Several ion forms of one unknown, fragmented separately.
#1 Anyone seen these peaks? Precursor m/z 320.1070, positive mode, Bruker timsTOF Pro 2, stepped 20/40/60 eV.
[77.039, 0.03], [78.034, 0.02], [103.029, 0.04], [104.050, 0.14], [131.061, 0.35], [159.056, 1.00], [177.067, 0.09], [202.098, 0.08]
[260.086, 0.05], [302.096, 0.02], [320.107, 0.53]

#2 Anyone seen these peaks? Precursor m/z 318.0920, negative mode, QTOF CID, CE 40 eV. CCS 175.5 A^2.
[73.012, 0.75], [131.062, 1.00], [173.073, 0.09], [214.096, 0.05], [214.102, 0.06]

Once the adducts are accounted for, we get 319.0997 from 320.1070 as [M+H]+, 319.0993 from 318.0920 as [M-H]-.
Q: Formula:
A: C15H17N3O3S
Q: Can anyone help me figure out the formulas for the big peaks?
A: from the [M-H]- precursor, 173.073 C10H9N2O-, 131.062 C8H7N2-, 73.012 C3H5S-
Q: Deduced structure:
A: C1CSCC(CC(=O)O)N1C(=O)c1cn2c(C)cccc2n1
